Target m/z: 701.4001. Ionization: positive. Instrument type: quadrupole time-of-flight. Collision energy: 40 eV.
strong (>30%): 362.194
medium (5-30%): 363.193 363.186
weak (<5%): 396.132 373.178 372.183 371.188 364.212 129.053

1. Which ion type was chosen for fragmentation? [2M+Na]+
2. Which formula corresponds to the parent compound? C19H25N5O
